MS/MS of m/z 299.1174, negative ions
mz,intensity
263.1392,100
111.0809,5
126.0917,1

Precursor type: [M+Cl]-. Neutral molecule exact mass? 264.1474. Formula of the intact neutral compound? C14H20N2O3. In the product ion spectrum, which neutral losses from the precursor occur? ClH (hydrogen chloride) to 263.1392. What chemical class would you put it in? Benzenoids > Benzene and substituted derivatives. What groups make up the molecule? amide; benzene ring. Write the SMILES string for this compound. O=C(CCCCCCC(=O)Nc1ccccc1)NO. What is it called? Vorinostat. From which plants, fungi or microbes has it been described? Humicola fuscoatra. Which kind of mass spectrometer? Orbitrap ID-X. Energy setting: NCE 20%.
